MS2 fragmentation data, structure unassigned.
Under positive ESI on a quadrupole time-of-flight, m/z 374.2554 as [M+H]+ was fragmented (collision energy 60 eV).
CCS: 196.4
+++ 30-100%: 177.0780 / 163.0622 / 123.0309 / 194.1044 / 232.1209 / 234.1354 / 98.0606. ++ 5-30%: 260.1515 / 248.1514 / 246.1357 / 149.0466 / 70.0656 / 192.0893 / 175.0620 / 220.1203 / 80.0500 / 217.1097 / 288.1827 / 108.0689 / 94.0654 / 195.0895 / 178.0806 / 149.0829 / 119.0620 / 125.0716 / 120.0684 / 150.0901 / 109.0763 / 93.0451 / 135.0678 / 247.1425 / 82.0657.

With [M+H]+ as the ion type, we get M = 374.2554 - 1.0073 = 373.2481.
20 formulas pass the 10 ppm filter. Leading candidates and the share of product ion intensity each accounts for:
C20H31N5O2 +0.9 ppm, 99%
C20H39NOS2 +2.2 ppm, 90%
C18H36N3O3P -3.5 ppm, 96%
C19H35NO6 +4.5 ppm, 92%
C18H30F3N5 +7.5 ppm, 98%
Record: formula C20H31N5O2; mass accuracy +0.9 ppm; RDBE 8; chosen by fragment support.
The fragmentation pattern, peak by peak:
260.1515 C13H18N5O+, loss of C7H14O
234.1354 C11H16N5O+, loss of C9H16O
232.1209 C11H14N5O+, loss of C9H18O
194.1044 C8H12N5O+, loss of C12H20O
177.0780 C8H9N4O+, loss of C12H23NO
163.0622 C7H7N4O+, loss of C13H25NO
98.0606 C5H8NO+, loss of C15H24N4O
Structural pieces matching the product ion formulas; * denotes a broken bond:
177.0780 *Cn1c(*)nnc1C(=O)N1CCCC1
163.0622 *c1nnc(C(=O)N2CCCC2)n1*
98.0606 *C(=O)N1CCCC1
Annotated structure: 4-(cyclopentyloxy)-1-[4-(prop-2-en-1-yl)-5-(pyrrolidine-1-carbonyl)-4H-1,2,4-triazol-3-yl]piperidine (C20H31N5O2), N1(C(=O)c2nnc(N3CCC(OC4CCCC4)CC3)n2CC=C)CCCC1
